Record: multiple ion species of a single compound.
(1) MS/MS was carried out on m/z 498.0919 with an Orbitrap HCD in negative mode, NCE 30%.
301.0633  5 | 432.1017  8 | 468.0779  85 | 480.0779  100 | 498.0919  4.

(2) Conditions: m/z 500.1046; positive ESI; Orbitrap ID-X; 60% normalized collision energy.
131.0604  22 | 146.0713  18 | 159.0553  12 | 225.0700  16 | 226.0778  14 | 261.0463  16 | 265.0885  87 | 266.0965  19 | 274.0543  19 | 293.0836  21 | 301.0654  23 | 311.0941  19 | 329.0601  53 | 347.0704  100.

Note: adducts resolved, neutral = 499.0992 from 498.0919 as [M-H]-, 499.0973 from 500.1046 as [M+H]+.
Formula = C24H20Cl2FN5O2
Fragments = from the [M+H]+ precursor, 329.0601 C16H11ClFN4O+, 301.0654 C15H11ClFN4+, 293.0836 C16H10FN4O+, 265.0885 C15H10FN4+
Class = Carboxylic acids and derivatives / Carboxylic acid derivatives
Smiles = Cc1cnc(Nc2ccc(F)cc2Cl)nc1-c1c[nH]c(C(=O)NC(CO)c2cccc(Cl)c2)c1
Name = VX-11e
